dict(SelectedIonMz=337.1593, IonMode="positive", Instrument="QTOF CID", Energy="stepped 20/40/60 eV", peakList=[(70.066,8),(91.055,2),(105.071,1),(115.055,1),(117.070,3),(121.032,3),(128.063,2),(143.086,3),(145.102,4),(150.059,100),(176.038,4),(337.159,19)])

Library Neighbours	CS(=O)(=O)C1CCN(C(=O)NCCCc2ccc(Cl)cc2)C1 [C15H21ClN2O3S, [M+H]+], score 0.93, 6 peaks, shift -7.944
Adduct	[M+H]+
Candidate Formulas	C17H24N2O3S (+3.7 ppm), C12H25ClN6OS (+6.3 ppm), C10H18F6N6 (+6.9 ppm); 47 CHNOPSFCl formulas within 10 ppm
Formula	C17H24N2O3S
Precursor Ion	C17H25N2O3S+
Name	3-methanesulfonyl-N-[(2-methyl-2,3-dihydro-1H-inden-2-yl)methyl]pyrrolidine-1-carboxamide
Smiles	CC1(CNC(=O)N2CCC(S(C)(=O)=O)C2)Cc2ccccc2C1
